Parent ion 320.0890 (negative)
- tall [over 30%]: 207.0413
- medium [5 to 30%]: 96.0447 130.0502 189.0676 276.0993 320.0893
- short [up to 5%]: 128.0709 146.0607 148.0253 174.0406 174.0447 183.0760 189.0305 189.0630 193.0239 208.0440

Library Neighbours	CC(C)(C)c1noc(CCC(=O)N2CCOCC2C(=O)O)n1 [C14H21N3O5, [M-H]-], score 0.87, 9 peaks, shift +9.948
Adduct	[M-H]-
Neutral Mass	321.0961
Formula	C14H15N3O6
Rdbe	9
Smiles	O=C(O)C1COCCN1C(=O)CCc1nc(-c2ccco2)no1
Instrument	Bruker timsTOF Pro 2
Collision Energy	20 eV
Ccs	189.7
